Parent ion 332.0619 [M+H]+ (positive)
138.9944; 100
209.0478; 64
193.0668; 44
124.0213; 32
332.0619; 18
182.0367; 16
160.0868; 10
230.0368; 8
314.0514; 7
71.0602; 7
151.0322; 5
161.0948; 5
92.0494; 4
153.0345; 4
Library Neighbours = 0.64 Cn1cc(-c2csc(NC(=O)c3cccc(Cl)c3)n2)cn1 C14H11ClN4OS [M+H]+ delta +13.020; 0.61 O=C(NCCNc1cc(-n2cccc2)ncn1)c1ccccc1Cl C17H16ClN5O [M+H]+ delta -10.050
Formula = C16H14ClN3OS
Precursor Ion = C16H15ClN3OS+
Fragments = 209.0478 C10H10ClN2O+; 193.0668 C9H11N3S+; 138.9944 C7H4ClO+
Groups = amide, thioether, benzene ring, pyridine, aryl chloride
Smiles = O=C(c1cccc(Cl)c1)N1CCN=C1SCc1cccnc1
Instrument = Orbitrap ID-X
Collision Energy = NCE 30%
